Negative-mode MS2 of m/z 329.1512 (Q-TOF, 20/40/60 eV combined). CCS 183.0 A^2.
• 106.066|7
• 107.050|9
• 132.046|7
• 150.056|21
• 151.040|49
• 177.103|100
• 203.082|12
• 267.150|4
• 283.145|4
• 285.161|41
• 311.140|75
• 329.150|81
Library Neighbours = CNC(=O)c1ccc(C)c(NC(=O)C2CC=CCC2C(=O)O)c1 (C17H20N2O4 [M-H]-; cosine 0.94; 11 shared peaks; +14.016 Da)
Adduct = [M-H]-
Neutral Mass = 330.1580
Candidate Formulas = C18H22N2O4 (+1.6 ppm), C14H26F3O3P (+4.0 ppm), C11H27FN4O2S2 (+7.7 ppm); 47 CHNOPSFCl formulas within 10 ppm
Formula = C18H22N2O4
Smiles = CCNC(=O)c1ccc(C)c(NC(=O)C2CC=CCC2C(=O)O)c1
